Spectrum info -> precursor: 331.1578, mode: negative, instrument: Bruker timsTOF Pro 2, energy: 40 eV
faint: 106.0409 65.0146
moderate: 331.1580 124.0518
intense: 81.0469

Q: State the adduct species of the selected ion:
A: [M-H]-
Q: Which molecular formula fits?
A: C17H21FN4O2
Q: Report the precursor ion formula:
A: C17H20FN4O2-
Q: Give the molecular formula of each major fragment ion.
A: 124.0518 C5H6N3O-
Q: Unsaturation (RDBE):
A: 9
Q: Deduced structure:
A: Cc1[nH]ncc1C(=O)NC(C)c1cc(F)ccc1N1CCOCC1
